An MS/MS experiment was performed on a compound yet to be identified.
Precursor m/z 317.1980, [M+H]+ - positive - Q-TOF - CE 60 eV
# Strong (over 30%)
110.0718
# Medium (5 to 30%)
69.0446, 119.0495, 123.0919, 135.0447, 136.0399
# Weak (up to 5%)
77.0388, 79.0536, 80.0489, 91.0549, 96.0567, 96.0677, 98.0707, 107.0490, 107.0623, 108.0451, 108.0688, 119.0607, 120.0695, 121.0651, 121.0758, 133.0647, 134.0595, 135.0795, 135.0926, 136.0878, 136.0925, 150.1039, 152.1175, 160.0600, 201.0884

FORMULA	C17H24N4O2
SMILES	Cc1ccc(OCc2nnc(C)n2C)c(C(=O)NCC(C)C)c1
